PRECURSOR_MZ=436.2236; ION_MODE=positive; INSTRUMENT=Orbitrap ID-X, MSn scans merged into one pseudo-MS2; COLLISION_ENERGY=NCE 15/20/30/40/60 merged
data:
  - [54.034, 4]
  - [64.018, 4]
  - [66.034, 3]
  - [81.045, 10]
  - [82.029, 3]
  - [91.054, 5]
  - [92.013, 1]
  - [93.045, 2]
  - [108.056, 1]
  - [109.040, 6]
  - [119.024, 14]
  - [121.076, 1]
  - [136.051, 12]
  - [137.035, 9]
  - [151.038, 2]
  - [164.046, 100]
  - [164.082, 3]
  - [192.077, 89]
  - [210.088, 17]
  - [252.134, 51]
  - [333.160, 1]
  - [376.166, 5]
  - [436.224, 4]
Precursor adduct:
[M+H]+
Top-ranked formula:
C25H29N3O4
What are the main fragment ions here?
252.134 C12H18N3O3+, 210.088 C9H12N3O3+, 192.077 C9H10N3O2+, 164.046 C7H6N3O2+, 137.035 C6H5N2O2+, 136.051 C6H6N3O+, 119.024 C6H3N2O+, 81.045 C4H5N2+
Deduced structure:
C12=C(CN(CCCOC(C)C)C1=O)NC(=O)NC2c1ccc(OCc2ccccc2)cc1
